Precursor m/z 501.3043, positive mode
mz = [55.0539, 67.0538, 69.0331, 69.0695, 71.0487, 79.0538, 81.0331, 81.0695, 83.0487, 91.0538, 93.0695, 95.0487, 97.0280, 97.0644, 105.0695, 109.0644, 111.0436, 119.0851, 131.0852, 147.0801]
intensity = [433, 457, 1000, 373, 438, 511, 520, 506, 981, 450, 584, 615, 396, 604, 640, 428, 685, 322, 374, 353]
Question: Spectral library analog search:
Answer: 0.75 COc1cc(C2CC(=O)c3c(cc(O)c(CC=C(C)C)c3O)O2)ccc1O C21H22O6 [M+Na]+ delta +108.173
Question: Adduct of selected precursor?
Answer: [M+H]+
Question: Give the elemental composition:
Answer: C26H44O9
Question: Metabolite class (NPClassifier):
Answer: Polyketides > Linear polyketides > Open-chain polyketides
Question: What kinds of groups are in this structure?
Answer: carboxylic acid, ester, alcohol, epoxide, long alkyl chain
Question: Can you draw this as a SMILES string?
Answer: CC(=CC(=O)OCCCCCCCCC(=O)O)CC1OCC(CC2OC2C(C)C(C)O)C(O)C1O
Question: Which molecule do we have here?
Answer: Mupirocin
Question: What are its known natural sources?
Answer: Pseudomonas fluorescens
Question: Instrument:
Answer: Orbitrap ID-X
Question: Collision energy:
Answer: NCE 60
